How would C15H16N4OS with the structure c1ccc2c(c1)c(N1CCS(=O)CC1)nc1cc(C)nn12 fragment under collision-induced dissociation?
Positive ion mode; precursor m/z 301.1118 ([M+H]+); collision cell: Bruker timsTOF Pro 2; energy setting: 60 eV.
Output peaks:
+++ (over 30%)	102.0341 116.0496 129.0452 130.0657 142.0533 143.0609 155.0611 157.0748 170.0740 171.0924 182.0718 [C11H8N3+] 183.0789 184.0865 [C11H10N3+] 206.0718 [C13H8N3+] 207.0796 209.0830 [C12H9N4+] 210.0954 222.0913 223.0975 [C13H11N4+]
++ (5 to 30%)	198.1005
Ion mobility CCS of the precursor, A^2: 167.4
